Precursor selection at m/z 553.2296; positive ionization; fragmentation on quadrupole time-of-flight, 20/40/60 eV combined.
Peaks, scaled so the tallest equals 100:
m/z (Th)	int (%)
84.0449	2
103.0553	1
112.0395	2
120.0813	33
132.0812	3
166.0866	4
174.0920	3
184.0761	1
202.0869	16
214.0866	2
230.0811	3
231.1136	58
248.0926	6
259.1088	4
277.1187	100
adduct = [2M+H]+
formula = C14H16N2O4
fragments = 277.1187 C14H17N2O4+, 259.1088 C14H15N2O3+, 248.0926 C13H14NO4+, 231.1136 C13H15N2O2+, 202.0869 C12H12NO2+, 174.0920 C11H12NO+, 166.0866 C9H12NO2+, 120.0813 C8H10N+
diagnostic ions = 120.0813 = phenylalanine immonium
rdbe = 8
groups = carboxylic acid; amide; lactam; benzene ring
smiles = O=C1CC(C(=O)NC(Cc2ccccc2)C(=O)O)CN1
